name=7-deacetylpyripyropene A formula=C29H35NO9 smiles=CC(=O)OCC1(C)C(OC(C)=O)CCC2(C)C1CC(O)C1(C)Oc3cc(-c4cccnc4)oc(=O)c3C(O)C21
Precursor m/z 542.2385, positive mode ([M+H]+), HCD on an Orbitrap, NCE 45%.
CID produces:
```
148.0392|1.00
202.0501|0.68 "C11H8NO3+"
106.0285|0.21
122.0598|0.17
265.1226|0.14
283.1337|0.11
161.0961|0.09 "C11H13O+"
203.1433|0.09 "C14H19O+"
190.0501|0.07 "C10H8NO3+"
239.1436|0.07
202.1354|0.06 "C14H18O+"
160.0392|0.05 "C9H6NO2+"
318.1137|0.05 "C20H16NO3+"
133.1009|0.04 "C10H13+"
107.0853|0.04 "C8H11+"
215.1434|0.04 "C15H19O+"
```
